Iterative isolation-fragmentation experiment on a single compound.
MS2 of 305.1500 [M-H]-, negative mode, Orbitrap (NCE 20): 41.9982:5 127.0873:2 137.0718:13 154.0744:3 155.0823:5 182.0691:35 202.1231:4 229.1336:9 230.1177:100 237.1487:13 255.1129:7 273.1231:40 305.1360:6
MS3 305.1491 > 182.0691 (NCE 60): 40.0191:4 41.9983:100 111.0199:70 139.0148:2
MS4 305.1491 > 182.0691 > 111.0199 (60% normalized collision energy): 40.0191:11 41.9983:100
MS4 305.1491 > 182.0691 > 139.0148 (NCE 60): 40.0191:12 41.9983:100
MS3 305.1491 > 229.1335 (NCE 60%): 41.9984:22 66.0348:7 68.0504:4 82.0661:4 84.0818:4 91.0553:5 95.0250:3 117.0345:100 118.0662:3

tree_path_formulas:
C16H21N2O4- -(C8H11O)-> C8H10N2O3- -(C4H7O)-> C4H3N2O2-
C16H21N2O4- -(C8H11O)-> C8H10N2O3- -(C3H7)-> C5H3N2O3-
C16H21N2O4- -(C2H4O3)-> C14H17N2O-
Q: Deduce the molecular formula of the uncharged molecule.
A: C16H22N2O4
Q: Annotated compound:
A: Diatretol
Q: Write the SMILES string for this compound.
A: COC1(CC(C)C)NC(=O)C(O)(Cc2ccccc2)NC1=O
